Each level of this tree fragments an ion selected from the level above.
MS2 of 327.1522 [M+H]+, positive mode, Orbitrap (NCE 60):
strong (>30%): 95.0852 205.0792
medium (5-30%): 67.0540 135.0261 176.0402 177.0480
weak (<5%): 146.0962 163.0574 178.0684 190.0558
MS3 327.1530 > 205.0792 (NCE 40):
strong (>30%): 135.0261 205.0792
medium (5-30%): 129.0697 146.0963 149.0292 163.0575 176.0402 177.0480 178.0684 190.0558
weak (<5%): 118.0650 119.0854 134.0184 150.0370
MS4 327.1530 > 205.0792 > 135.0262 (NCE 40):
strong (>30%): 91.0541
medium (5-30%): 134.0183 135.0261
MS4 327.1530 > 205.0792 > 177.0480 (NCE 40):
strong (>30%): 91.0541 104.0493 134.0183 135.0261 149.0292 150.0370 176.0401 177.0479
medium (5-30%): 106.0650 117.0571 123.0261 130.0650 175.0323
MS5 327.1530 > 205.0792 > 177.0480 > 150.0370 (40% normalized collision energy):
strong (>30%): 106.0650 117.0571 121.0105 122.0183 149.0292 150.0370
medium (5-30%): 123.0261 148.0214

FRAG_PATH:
C19H23N2OS+ -(C8H10O)-> C11H13N2S+ -(C2H4)-> C9H9N2S+ -(CHN)-> C8H8NS+
Which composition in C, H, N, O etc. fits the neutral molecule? C19H22N2OS. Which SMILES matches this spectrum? c1(NC(=O)C2CC3CCC2C3)nc(-c2ccc(CC)cc2)cs1.
